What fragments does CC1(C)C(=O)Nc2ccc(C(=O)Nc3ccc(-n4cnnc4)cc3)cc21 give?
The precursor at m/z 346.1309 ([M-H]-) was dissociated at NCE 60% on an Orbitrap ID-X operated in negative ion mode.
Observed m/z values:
strong (>30%): 145.053 330.099 158.035
medium (5-30%): 331.107 144.045 160.076 302.104 185.046 159.067
weak (<5%): 41.998 287.093 148.040 130.041
